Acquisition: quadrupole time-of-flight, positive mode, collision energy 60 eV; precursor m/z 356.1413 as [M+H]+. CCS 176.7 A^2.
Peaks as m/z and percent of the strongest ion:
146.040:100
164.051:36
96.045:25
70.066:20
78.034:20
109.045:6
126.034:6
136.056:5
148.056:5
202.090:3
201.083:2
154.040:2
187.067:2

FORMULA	C19H18FN3O3
SMILES	O=C1CC(C(=O)N2CCC(Oc3ccccn3)C2)c2ccc(F)cc2N1
